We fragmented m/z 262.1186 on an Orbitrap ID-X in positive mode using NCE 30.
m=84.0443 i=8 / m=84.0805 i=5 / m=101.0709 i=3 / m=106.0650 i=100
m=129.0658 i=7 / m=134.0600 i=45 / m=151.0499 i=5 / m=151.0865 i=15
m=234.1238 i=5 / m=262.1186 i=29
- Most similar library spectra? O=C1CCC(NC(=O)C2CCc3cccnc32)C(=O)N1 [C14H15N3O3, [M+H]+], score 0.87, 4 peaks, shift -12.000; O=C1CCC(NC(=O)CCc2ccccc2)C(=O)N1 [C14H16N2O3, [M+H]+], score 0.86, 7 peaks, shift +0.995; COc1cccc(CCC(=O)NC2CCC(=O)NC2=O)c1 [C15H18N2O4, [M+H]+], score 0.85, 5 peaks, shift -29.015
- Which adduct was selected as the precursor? [M+H]+
- Formulas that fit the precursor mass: C13H15N3O3 (-0.1 ppm), C11H17F2N3S (+0.8 ppm), C10H19ClF3NO (+2.3 ppm), C7H16N7O2P (+3.9 ppm); 9 CHNOPSFCl formulas within 5 ppm
- Molecular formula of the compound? C13H15N3O3
- Hydrogen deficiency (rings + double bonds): 8
- Give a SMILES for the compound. O=C1CCC(NC(=O)CCc2cccnc2)C(=O)N1
